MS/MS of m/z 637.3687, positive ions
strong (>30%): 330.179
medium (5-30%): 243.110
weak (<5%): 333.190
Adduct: [2M+Na]+
Formula: C16H25N3O3
Smiles: COc1ccnc(CN2CCCC(O)(CC(=O)N(C)C)C2)c1
Instrument: Bruker timsTOF Pro 2
Collision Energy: 40 eV
Ccs: 250.4
